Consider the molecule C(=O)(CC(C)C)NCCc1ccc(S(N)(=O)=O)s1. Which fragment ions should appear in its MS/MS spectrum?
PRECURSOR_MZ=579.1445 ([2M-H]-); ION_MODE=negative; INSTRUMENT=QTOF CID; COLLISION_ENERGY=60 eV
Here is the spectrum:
strong (>30%): 79.9803 [H2NO2S-] 175.9843 [C5H6NO2S2-]
medium (5-30%): 77.9637 [NO2S-]
weak (<5%): 166.0324 [C8H8NOS-]
